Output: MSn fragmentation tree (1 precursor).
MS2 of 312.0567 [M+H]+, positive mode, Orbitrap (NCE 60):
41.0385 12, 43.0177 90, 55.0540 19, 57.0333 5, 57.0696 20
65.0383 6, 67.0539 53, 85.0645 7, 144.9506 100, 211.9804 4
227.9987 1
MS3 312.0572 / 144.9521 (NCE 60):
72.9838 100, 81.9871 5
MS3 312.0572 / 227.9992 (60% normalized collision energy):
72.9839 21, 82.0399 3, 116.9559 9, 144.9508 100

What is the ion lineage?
C13H15ClN3O2S+, minus C8H13N3O gives C5H2ClOS+
C13H15ClN3O2S+, minus C5H8O gives C8H7ClN3OS+
formula: C13H14ClN3O2S
smiles: O=C(Nc1cnn(CC2CCCO2)c1)c1ccc(Cl)s1
name: 5-chloro-N-{1-[(oxolan-2-yl)methyl]-1H-pyrazol-4-yl}thiophene-2-carboxamide
